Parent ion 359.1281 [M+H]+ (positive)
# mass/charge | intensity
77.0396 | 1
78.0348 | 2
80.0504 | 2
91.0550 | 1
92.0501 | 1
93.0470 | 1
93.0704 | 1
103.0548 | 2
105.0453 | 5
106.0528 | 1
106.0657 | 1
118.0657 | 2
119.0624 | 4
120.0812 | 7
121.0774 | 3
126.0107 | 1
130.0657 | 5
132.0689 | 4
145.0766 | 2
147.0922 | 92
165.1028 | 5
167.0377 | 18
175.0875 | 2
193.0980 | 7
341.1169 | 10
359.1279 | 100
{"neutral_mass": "358.1197", "formula": "C18H19ClN4O2", "fragments": "341.1169 C18H18ClN4O+; 167.0377 C8H8ClN2+; 147.0922 C9H11N2+; 130.0657 C9H8N+; 105.0453 C6H5N2+", "smiles": "CC(=O)Nc1ccc(NC(=O)c2cc(N3CCCC3)ccn2)cc1Cl", "instrument": "Bruker timsTOF Pro 2", "collision_energy": "stepped 20/40/60 eV", "ccs": "179.8"}
